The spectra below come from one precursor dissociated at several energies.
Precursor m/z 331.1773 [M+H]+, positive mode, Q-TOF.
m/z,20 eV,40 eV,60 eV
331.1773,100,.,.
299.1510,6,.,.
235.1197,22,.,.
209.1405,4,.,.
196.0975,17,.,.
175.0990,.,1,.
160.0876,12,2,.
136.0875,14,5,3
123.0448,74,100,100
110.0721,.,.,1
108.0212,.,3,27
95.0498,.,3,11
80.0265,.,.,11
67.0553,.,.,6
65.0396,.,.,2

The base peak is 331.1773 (C17H23N4O3+) when the collision energy is low and 123.0448 (C7H7O2+) when it is high.
formula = C17H22N4O3
smiles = CCc1occc1C(=O)N1CC(OC)CC1c1nc(C2CC2)n[nH]1
name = 3-cyclopropyl-5-[(2S,4R)-1-(2-ethylfuran-3-carbonyl)-4-methoxypyrrolidin-2-yl]-1H-1,2,4-triazole
